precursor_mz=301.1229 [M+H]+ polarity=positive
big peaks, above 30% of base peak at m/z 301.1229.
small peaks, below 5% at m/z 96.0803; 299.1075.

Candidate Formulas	C14H16N6S (-0.3 ppm), C13H17F5O2 (+2.5 ppm), C10H19ClF2N4O2 (-2.8 ppm); 23 CHNOPSFCl formulas within 5 ppm
Formula	C14H16N6S
Smiles	CN1CCC(c2nnc3sc(-c4ccncc4)nn23)CC1
Instrument	Orbitrap ID-X
Collision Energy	NCE 20
